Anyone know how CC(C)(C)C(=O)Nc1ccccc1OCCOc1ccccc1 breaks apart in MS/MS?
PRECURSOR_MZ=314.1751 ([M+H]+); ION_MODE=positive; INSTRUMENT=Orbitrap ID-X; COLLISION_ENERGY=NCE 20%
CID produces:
Tall: 57.0696 [C4H9+]
Medium: 193.0857	230.1176 [C14H16NO2+]	314.1752 [C19H24NO3+]
Short: 121.0647 [C8H9O+]	244.1449
